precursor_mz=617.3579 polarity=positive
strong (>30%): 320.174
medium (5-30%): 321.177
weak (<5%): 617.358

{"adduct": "[2M+Na]+", "neutral_mass": "297.1841", "formula": "C18H23N3O", "fragments": "320.174 C18H23N3NaO+", "instrument": "Bruker timsTOF Pro 2", "collision_energy": "20 eV", "ccs": "268.7"}
